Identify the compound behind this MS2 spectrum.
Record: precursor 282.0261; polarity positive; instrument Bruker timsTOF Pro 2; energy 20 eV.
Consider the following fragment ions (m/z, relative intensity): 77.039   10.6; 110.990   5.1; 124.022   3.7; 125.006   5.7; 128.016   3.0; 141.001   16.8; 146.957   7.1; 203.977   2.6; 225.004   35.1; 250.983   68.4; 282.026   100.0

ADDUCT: [M+H]+
FORMULA: C12H11NO3S2
SMILES: c1(S(=O)(=O)c2ccc(C(=O)NC)s2)ccccc1
